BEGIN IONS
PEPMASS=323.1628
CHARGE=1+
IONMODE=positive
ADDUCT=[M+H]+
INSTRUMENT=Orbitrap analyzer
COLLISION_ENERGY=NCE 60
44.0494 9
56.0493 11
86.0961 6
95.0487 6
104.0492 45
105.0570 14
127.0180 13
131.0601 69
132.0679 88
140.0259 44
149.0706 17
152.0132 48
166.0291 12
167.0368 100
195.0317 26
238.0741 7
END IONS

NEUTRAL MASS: 322.1560
FORMULA: C16H23ClN4O
FRAGMENTS: 167.0368 C8H8ClN2+; 132.0679 C8H8N2+; 131.0601 C8H7N2+
SMILES: CC(C)N1CCN(C(=O)c2cc(NC3CC3)ncc2Cl)CC1
